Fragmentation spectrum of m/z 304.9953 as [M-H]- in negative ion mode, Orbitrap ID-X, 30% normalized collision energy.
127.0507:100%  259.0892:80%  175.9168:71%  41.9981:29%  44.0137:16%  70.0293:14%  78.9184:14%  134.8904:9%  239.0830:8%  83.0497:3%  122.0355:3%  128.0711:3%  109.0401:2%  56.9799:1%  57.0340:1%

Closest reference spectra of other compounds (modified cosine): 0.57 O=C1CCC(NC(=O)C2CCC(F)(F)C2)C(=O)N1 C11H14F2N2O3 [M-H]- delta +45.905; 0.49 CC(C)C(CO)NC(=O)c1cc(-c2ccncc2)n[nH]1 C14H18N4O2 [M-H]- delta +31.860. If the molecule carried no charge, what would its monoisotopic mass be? 306.0038. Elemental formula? C10H15BrN2O2S. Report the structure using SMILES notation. Cc1nsc(Br)c1C(=O)NC(C)CC(C)O.
